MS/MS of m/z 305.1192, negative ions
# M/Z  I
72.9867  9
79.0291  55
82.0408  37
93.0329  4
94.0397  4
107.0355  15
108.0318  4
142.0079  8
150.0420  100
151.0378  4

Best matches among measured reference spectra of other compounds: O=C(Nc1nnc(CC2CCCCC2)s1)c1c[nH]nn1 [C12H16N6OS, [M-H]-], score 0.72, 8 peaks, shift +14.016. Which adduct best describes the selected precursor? [M-H]-. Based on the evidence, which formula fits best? C13H18N6OS. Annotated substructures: amide. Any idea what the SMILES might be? Cc1n[nH]nc1C(=O)Nc1nnc(CC2CCCCC2)s1. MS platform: Bruker timsTOF Pro 2. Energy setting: 60 eV. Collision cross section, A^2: 191.4.
